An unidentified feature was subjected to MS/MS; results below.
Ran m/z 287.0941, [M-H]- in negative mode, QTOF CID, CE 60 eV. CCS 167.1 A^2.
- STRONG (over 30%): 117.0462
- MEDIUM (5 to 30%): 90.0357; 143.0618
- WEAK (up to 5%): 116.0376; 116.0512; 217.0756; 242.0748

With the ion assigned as [M-H]-, the free molecule has mass 287.0941 + 1.0073 = 288.1014.
Elemental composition C17H12N4O (+0.9 ppm, RDBE 14), picked from 36 formulas within 10 ppm.
Diagnostic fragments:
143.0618 C9H7N2-, loss of C8H4N2O
117.0462 C7H5N2-, loss of C10H6N2O
Fragment-to-structure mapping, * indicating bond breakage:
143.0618 *Nc1ccc2ncccc2c1
117.0462 *c1cccc2cn[nH]c12
Result: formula C17H12N4O, SMILES c12cccnc1ccc(NC(=O)c1cccc3cn[nH]c13)c2
